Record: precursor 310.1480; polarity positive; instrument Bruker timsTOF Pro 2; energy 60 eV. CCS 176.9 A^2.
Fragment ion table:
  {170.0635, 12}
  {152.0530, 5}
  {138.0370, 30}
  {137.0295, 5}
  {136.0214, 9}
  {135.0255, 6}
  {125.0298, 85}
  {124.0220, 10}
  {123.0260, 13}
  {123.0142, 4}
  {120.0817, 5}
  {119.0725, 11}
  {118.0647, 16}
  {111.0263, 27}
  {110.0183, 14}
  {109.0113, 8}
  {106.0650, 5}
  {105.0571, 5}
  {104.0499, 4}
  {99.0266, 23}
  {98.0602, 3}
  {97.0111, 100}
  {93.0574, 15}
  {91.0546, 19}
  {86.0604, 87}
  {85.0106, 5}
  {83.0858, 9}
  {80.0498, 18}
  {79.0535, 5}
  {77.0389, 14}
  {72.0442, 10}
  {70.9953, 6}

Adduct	[M+H]+
Neutral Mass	309.1399
Formula	C16H23NO3S
Rdbe	6
Smiles	O=C(COC1CCCCC1)N1CCOC(c2cccs2)C1
Name	2-(cyclohexyloxy)-1-[2-(thiophen-2-yl)morpholin-4-yl]ethan-1-one
